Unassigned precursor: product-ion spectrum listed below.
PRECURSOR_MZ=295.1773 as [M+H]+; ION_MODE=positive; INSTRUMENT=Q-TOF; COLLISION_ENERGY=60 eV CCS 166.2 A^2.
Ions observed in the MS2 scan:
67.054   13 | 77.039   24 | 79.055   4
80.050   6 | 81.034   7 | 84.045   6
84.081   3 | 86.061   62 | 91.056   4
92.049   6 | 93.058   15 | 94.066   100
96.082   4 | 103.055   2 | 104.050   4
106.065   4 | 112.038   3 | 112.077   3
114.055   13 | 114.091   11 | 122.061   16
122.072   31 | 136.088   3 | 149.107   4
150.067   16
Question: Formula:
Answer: C14H22N4O3
Question: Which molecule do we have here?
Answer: 4-[3-(2-methoxyethyl)morpholine-4-carbonyl]-4,5,6,7-tetrahydro-1H-1,2,3-benzotriazole
Question: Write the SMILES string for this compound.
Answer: COCCC1COCCN1C(=O)C1CCCc2[nH]nnc21
